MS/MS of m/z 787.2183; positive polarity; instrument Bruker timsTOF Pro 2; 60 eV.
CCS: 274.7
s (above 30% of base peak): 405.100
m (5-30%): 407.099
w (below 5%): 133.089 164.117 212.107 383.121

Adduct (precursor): [2M+Na]+. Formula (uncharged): C16H22N4O3S2. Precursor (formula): C32H44N8NaO6S4+. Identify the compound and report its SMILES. Cc1cc(N2CCCC(NS(=O)(=O)c3cc(C)c(C)s3)C2=O)n(C)n1.
